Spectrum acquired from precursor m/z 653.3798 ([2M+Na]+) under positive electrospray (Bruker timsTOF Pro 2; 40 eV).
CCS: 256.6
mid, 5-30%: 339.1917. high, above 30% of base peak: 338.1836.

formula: C18H25N3O2
fragments: 338.1836 C18H25N3NaO2+
